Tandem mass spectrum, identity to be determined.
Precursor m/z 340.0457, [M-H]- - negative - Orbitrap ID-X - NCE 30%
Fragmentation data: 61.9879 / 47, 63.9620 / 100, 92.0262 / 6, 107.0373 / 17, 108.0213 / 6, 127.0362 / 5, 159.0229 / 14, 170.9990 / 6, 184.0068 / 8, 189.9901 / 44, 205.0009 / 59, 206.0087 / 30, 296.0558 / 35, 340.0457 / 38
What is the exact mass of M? 341.0533
Neutral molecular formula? C15H13F2NO4S
Functional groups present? carboxylic acid; sulfonamide; benzene ring
What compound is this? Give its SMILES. O=C(O)c1cccc(CNS(=O)(=O)c2ccc(C(F)F)cc2)c1
